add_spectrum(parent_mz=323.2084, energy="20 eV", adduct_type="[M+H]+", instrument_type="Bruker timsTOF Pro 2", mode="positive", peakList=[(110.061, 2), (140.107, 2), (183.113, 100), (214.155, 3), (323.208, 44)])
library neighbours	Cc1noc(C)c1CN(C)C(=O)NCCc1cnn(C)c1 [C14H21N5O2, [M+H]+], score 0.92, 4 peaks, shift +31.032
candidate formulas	C16H26N4O3 (+2.0 ppm), C11H27ClN8O (+4.6 ppm), C14H23FN8 (-5.7 ppm); 17 CHNOPSFCl formulas within 10 ppm
formula	C16H26N4O3
fragments	183.113 C9H15N2O2+
smiles	Cc1noc(C)c1CN(C)C(=O)NCC1CN2CCCC2CO1
